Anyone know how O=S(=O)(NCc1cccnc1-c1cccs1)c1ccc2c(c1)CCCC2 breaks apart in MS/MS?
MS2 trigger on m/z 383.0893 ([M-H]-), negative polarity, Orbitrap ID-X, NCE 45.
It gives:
# +++ >30%
160.0218 195.0476
# ++ 5-30%
63.9619 64.9697 187.0325 210.0582 383.0883
# + <5%
147.0803 194.0406
